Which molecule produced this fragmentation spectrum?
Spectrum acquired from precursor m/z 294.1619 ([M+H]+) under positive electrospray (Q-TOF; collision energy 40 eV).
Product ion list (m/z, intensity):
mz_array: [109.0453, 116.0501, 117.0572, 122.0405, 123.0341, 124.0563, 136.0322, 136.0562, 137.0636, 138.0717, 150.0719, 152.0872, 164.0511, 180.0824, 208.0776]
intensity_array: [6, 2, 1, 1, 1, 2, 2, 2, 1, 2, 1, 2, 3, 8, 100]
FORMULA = C15H20FN3O2
SMILES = O=C(c1ccc(N2CCOCC2)c(F)c1)N1CCNCC1
